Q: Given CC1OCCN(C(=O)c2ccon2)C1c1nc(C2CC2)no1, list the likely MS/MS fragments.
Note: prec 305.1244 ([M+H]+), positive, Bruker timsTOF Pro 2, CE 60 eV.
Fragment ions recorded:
strong (>30%): 96.0081 [C4H2NO2+] 99.0681
medium (5-30%): 84.0443 [C4H6NO+] 98.0605 [C5H8NO+]
weak (<5%): 126.0557 [C6H8NO2+]
Ion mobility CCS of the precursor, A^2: 165.7
